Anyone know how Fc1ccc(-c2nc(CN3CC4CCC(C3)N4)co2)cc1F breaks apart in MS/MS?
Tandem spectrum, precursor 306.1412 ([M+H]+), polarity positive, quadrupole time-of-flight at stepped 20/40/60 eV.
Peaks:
82.066=3% C5H8N+, 96.081=2% C6H10N+, 99.024=6%, 119.030=22%, 125.108=5% C7H13N2+, 139.036=100%, 147.036=6%, 166.047=17% C9H6F2N+, 194.042=15% C10H6F2NO+, 306.142=90% C16H18F2N3O+
